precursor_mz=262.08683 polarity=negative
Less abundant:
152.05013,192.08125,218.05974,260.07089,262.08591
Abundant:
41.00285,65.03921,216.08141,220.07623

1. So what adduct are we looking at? [M-H]-
2. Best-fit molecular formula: C17H13NO2
3. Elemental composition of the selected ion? C17H12NO2-
4. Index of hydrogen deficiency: 12
5. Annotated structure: Oc1cc(O)cc(C=Cc2ccnc3ccccc23)c1
6. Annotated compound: RV01
7. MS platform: Orbitrap ID-X
8. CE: NCE 45%
